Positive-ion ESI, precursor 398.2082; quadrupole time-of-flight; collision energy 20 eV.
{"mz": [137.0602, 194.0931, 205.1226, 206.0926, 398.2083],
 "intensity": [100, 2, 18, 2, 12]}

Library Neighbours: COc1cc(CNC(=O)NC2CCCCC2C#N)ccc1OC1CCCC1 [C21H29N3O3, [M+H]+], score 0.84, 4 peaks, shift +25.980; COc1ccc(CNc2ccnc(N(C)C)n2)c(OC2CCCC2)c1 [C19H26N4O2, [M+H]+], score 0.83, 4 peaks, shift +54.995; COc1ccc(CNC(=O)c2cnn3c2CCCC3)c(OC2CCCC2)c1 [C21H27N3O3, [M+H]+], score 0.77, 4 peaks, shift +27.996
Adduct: [M+H]+
Neutral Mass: 397.2002
Formula: C22H27N3O4
Fragments: 205.1226 C13H17O2+, 137.0602 C8H9O2+
Smiles: COc1cc(CNC(=O)c2ncoc2C2C3CNC2C3)ccc1OC1CCCC1
